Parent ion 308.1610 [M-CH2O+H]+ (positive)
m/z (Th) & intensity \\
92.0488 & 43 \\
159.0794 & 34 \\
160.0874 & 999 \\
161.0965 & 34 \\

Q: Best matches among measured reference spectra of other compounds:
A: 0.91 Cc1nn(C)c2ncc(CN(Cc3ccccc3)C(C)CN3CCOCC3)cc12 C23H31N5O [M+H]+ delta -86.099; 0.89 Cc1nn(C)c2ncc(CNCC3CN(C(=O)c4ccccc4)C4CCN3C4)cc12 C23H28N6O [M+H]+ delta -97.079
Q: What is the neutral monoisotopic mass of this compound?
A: 337.1651
Q: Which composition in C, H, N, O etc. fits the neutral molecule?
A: C17H19N7O
Q: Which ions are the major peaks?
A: 161.0965 C9H11N3+; 160.0874 C9H10N3+; 159.0794 C9H9N3+; 92.0488 C6H6N+
Q: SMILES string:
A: Cc1nc(NC2CC(=O)N(C)C2c2cccnc2)c2cnn(C)c2n1
Q: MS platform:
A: Bruker timsTOF Pro 2
Q: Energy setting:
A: 40 eV
Q: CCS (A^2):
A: 165.6
